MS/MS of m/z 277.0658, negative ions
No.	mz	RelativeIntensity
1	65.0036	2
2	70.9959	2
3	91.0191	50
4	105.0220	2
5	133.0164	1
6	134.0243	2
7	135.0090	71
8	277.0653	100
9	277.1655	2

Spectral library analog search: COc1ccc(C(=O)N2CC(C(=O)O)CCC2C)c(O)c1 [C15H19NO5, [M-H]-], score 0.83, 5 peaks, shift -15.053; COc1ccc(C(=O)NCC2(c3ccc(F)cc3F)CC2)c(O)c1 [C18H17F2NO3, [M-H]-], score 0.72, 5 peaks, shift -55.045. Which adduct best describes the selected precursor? [M-H]-. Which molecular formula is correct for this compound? C13H14N2O3S. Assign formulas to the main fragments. 135.0090 C7H3O3-; 91.0191 C6H3O-. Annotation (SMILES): Cc1nc(C)c(CNC(=O)c2c(O)cccc2O)s1. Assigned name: N-[(2,4-dimethyl-1,3-thiazol-5-yl)methyl]-2,6-dihydroxybenzamide. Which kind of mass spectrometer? Bruker timsTOF Pro 2. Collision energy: stepped 20/40/60 eV. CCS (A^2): 165.4.
